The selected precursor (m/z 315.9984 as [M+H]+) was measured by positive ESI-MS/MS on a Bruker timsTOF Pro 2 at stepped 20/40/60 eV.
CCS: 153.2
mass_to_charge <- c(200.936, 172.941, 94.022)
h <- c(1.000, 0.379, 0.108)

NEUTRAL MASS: 314.9906
PRECURSOR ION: C12H12BrFNO3+
FRAGMENTS: 200.936 C7H3BrFO+; 172.941 C6H3BrF+; 94.022 C6H3F+
FORMULA: C12H11BrFNO3
RDBE: 7
GROUPS: carboxylic acid; amide; benzene ring; aryl fluoride; aryl bromide
SMILES: O=C(O)CN(C(=O)c1cc(F)ccc1Br)C1CC1
